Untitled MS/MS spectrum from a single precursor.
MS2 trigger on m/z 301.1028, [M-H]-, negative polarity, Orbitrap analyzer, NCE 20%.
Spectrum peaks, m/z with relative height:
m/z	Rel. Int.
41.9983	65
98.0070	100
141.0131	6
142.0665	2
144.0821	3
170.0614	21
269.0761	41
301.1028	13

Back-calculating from [M-H]-, 301.1028 + 1.0073 yields a neutral mass of 302.1101 Da.
Within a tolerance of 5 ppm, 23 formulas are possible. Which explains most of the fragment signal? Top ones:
C13H19FN2O3S +0.1 ppm, 74%
C8H20ClFN6OS +2.9 ppm, 98%
C7H20FN6O2PS +3.5 ppm, 100%
C10H20F2N2O4S -3.7 ppm, 69%
C16H18N2O2S +3.9 ppm, 100%
Candidate C16H18N2O2S preferred (+3.9 ppm, RDBE 9); candidates such as C7H20FN6O2PS achieve the same coverage only with more heteroatom kinds.
Fragment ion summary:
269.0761 C15H13N2OS-, loss of methanol (CH4O)
170.0614 C11H8NO-, loss of C5H9NOS
141.0131 C5H5N2OS-, loss of C11H12O
98.0070 C4H4NS-, loss of C12H13NO2
41.9983 CNO-, loss of C15H17NOS; cyanate
Give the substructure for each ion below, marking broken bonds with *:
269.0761 *C1(CNC(=O)Nc2cccs2)Cc2ccccc2C1
170.0614 *C(=O)NCC1(*)Cc2ccccc2C1
141.0131 *NC(=O)Nc1cccs1
98.0070 *Nc1cccs1
Taken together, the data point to c1ccc(NC(=O)NCC2(OC)Cc3ccccc3C2)s1 (C16H18N2O2S).
